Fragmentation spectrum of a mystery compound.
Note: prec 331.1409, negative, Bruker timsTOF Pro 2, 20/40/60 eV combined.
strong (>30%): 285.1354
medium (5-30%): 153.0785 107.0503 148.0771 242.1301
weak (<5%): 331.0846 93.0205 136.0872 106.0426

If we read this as [M+HCOO]-, the neutral should be 331.1409 - 44.9982 = 286.1427 Da.
Candidates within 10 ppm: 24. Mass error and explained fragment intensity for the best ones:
C15H18N4O2 -1.0 ppm, 100%
C10H19ClN8 +2.0 ppm, 100%
C8H18N10S -3.4 ppm, 100%
C8H15FN10O +4.4 ppm, 100%
C11H14N10 +8.4 ppm, 100%
Both C15H18N4O2 and C11H14N10 annotate the same product ions, yet the formula is C15H18N4O2 (-1.0 ppm, RDBE 9).
Here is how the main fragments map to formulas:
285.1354 C15H17N4O2-, loss of formic acid from the adduct (CH2O2)
242.1301 C14H16N3O-, loss of C2H3NO3
153.0785 C6H9N4O-, loss of C10H10O3
148.0771 C9H10NO-, loss of C7H9N3O3
107.0503 C7H7O-, loss of C9H12N4O3
These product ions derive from O1CC(NC(=O)Nc2cnn(CC)c2)Cc2ccccc21, molecular formula C15H18N4O2.
